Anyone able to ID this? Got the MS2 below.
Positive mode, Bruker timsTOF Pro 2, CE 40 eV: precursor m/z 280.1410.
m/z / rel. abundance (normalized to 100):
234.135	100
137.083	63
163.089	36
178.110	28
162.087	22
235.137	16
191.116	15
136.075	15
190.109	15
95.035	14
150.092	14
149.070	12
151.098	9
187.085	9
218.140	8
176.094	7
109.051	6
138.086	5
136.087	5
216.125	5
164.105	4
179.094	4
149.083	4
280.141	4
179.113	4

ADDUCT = [M+H]+
PRECURSOR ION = C12H18N5O3+
FORMULA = C12H17N5O3
RDBE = 7
GROUPS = carboxylic acid, alcohol, aniline nitrogen, pyrimidine
SMILES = CCCc1cc(NCC(C)(O)C(=O)O)n2ncnc2n1
